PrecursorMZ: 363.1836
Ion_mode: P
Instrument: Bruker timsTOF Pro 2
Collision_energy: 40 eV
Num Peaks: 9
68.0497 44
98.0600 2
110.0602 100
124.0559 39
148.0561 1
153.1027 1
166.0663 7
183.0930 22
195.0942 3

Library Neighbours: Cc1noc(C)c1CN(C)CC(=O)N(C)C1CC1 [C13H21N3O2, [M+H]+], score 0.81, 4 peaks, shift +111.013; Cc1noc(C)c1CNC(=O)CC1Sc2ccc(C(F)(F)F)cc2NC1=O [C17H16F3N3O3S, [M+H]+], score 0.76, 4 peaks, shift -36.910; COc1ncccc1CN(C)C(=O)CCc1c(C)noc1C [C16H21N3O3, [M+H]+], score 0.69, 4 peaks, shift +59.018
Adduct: [M+H]+
Formula: C18H23FN4O3
Fragments: 124.0559 C7H7FN+; 110.0602 C6H8NO+; 68.0497 C4H6N+
Smiles: Cc1noc(C)c1CN(C)CC(=O)N(CCC(N)=O)c1ccc(F)cc1
